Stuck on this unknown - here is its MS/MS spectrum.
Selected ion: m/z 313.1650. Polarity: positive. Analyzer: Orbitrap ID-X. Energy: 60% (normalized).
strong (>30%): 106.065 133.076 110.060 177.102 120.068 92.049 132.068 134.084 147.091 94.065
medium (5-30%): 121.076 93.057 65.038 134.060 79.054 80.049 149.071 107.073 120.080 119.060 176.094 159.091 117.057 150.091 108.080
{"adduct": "[M+H]+", "neutral_mass": "312.1586", "formula": "C17H20N4O2", "rdbe": "10", "groups": "amide; pyridine; morpholine", "smiles": "Cc1cccc(C(=O)NCc2cccc(N3CCOCC3)n2)n1"}
